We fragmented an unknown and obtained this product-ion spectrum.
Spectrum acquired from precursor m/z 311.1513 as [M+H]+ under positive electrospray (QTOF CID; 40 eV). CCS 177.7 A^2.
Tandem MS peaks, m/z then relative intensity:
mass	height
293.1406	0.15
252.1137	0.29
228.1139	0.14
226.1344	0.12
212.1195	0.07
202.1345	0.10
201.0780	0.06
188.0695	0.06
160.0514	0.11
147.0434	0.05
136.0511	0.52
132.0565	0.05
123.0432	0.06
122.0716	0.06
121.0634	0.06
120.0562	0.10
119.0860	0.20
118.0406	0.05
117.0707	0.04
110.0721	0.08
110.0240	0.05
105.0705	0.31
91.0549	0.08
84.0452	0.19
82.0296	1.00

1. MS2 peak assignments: 136.0511 C6H6N3O+; 105.0705 C8H9+; 82.0296 C4H4NO+
2. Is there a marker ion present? 91.0549 = benzyl/tropylium
3. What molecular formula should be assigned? C17H18N4O2
4. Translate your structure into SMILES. n1[nH]c(NC(=O)c2cc(C)no2)cc1CCc1ccccc1C
5. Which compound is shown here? 3-methyl-N-{3-[2-(2-methylphenyl)ethyl]-1H-pyrazol-5-yl}-1,2-oxazole-5-carboxamide
